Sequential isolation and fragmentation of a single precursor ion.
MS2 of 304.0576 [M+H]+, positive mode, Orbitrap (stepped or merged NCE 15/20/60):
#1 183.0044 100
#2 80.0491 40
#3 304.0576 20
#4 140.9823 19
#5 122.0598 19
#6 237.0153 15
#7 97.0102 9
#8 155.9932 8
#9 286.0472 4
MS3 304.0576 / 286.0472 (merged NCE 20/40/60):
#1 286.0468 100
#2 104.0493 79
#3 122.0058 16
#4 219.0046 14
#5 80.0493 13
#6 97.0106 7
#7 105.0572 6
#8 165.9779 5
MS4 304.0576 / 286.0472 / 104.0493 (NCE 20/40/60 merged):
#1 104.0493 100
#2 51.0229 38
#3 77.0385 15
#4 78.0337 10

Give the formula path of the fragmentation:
C14H14N3OS2+, minus H2O gives C14H12N3S2+, minus C7H6N2S2 gives C7H6N+
1. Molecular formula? C14H13N3OS2
2. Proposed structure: O=C(CCn1cccc1)Nc1nc(-c2cccs2)cs1
